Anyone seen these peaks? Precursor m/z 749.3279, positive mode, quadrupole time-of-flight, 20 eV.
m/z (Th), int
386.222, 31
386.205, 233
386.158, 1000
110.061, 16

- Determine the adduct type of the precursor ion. [2M+Na]+
- Empirical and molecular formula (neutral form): C20H21N5O2
- Note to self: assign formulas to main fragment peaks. 386.158 C20H21N5NaO2+
- Structure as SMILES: Cc1nn(C)c2ncc(C(=O)Nc3cccc(C(=O)N4CCCC4)c3)cc12
